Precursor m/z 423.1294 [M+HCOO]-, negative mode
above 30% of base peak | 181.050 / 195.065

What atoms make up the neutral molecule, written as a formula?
C19H22O8
Major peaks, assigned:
195.065 C10H11O4-, 181.050 C9H9O4-
Predicted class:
Lignans, neolignans and related compounds
Report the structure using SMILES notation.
COC(=O)c1ccc(OC(CO)C(O)c2ccc(O)c(OC)c2)c(OC)c1
Instrument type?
Orbitrap ID-X
CE:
20% (normalized)
